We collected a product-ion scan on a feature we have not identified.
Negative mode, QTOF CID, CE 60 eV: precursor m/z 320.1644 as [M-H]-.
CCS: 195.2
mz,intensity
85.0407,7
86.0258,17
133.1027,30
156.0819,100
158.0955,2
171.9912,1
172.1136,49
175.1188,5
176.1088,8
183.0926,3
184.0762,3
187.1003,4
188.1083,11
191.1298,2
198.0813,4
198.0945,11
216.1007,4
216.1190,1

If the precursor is [M-H]-, then M = 320.1644 + 1.0073 = 321.1717 Da.
At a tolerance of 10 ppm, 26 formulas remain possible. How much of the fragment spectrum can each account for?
C14H20FN7O +1.1 ppm, 92%
C11H21F2N7O2 -2.5 ppm, 96%
C17H19N7 +4.6 ppm, 90%
C18H24FNO3 -7.3 ppm, 91%
C16H23N3O4 +8.8 ppm, 98%
Fragments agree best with C16H23N3O4, which has 7 rings plus double bonds and a +8.8 ppm error.
Assign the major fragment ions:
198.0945 C13H12NO-, loss of C3H10N2O3
188.1083 C12H14NO-, loss of C4H8N2O3
176.1088 C11H14NO-, loss of C5H8N2O3
172.1136 C12H14N-, loss of C4H8N2O4
156.0819 C11H10N-, loss of C5H12N2O4
133.1027 C10H13-, loss of C6H9N3O4
86.0258 C3H4NO2-, loss of C13H18N2O2
Fragment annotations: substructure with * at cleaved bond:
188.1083 *CNC(=O)c1ccc(C(C)(C)C)cc1
176.1088 *NC(=O)c1ccc(C(C)(C)C)cc1
133.1027 *c1ccc(C(C)(C)C)cc1
86.0258 *CC(O)C(N)=O
Compound: 3-{2-[(4-tert-butylphenyl)formamido]acetamido}-2-hydroxypropanamide. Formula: C16H23N3O4. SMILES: N(CC(=O)NCC(O)C(N)=O)C(=O)c1ccc(C(C)(C)C)cc1.
